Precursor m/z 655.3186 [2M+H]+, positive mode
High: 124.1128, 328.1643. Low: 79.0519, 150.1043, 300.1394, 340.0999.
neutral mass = 327.1558
formula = C16H20F3N3O
fragments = 124.1128 C8H14N+
smiles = NC1CC12CCC(NC(=O)Cc1cnccc1C(F)(F)F)CC2
instrument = Bruker timsTOF Pro 2
collision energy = stepped 20/40/60 eV
ccs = 238.0
